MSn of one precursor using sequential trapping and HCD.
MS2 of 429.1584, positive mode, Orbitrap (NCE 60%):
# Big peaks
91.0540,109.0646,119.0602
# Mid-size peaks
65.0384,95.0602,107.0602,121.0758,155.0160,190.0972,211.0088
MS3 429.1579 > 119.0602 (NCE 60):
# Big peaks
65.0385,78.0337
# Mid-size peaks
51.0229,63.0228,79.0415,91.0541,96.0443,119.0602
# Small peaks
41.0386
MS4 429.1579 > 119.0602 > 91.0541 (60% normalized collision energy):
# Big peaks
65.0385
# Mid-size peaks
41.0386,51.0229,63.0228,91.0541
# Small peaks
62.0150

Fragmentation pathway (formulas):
C21H25N4O4S+ -(C14H18N2O4S)-> C7H7N2+ -(N2)-> C7H7+
{"adduct": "[M+H]+", "formula": "C21H24N4O4S", "smiles": "Cc1ccc(S(=O)(=O)N2C(=O)CCC2C(=O)N2CCN(c3ccccn3)CC2)cc1", "name": "1-(4-METHYLBENZENESULFONYL)-5-[4-(PYRIDIN-2-YL)PIPERAZINE-1-CARBONYL]PYRROLIDIN-2-ONE"}
